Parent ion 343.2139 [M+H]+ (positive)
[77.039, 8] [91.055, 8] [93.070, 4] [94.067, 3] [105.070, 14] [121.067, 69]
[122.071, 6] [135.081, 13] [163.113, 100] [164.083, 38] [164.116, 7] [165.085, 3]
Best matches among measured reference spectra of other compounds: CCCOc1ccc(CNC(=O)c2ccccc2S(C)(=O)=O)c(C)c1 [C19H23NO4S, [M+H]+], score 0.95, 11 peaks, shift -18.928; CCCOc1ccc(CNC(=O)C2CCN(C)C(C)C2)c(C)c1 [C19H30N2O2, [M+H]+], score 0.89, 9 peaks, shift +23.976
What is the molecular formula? C19H26N4O2
Which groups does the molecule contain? urea, benzene ring, pyrazole
Assigned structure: CCCOc1cc(C)ccc1CNC(=O)NC1CCc2[nH]ncc2C1
Which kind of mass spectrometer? Bruker timsTOF Pro 2
Which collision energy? 20/40/60 eV combined
Collision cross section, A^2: 191.7
